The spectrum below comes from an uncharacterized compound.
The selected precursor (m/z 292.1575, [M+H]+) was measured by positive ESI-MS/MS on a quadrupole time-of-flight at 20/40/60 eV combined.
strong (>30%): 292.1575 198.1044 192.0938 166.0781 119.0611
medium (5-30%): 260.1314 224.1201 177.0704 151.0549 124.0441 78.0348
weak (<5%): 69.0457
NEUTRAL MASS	291.1495
PRECURSOR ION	C14H19FN5O+
FORMULA	C14H18FN5O
GROUPS	methoxy, aniline nitrogen, pyrrolidine, imidazole, pyrimidine, aryl fluoride
SMILES	CCc1ncnc(N2CC(OC)CC2c2ncc[nH]2)c1F
